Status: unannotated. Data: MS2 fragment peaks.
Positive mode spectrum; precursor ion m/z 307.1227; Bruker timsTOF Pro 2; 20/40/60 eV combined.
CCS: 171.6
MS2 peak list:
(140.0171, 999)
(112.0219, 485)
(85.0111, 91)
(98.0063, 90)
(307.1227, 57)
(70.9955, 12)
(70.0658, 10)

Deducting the [M+H]+ adduct from the precursor gives 307.1227 - 1.0073 = 306.1154 Da.
Accurate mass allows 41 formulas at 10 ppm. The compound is C14H18N4O2S (+1.2 ppm, 8 rings plus double bonds).
MS2 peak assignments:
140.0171 C6H6NOS+, loss of C8H13N3O
112.0219 C5H6NS+, loss of C9H13N3O2
98.0063 C4H4NS+, loss of C10H15N3O2
Observed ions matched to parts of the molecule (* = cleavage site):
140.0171 *C(=O)CCc1cscn1
112.0219 *CCc1cscn1
98.0063 *Cc1cscn1
The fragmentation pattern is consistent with CCc1nc(C2CCCN2C(=O)CCc2cscn2)no1, formula C14H18N4O2S.
